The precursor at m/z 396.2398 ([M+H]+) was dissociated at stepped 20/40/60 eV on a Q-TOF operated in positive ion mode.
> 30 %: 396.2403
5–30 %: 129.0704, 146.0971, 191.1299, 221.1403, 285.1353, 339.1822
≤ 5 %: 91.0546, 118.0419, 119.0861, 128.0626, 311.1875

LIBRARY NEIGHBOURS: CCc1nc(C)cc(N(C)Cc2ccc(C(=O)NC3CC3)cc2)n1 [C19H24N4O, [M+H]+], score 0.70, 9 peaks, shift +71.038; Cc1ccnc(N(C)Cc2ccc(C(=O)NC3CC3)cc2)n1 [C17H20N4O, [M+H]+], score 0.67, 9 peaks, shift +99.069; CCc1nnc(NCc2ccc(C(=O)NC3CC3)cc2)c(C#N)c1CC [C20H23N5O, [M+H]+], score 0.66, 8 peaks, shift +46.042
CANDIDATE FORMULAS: C22H29N5O2 (+1.0 ppm), C17H30ClN9 (+3.2 ppm), C20H34N3O3P (-3.2 ppm), C21H33NO6 (+4.4 ppm), C16H34ClN5O4 (+6.6 ppm); 36 CHNOPSFCl formulas within 10 ppm
FORMULA: C22H29N5O2
PRECURSOR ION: C22H30N5O2+
FRAGMENTS: 339.1822 C19H23N4O2+, 311.1875 C18H23N4O+, 221.1403 C11H17N4O+, 191.1299 C10H15N4+, 146.0971 C10H12N+
DIAGNOSTIC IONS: 91.0546 = benzyl/tropylium
SMILES: CN(Cc1ccc(C(=O)NC2CC2)cc1)c1cc(N2CCCC(CO)C2)ncn1
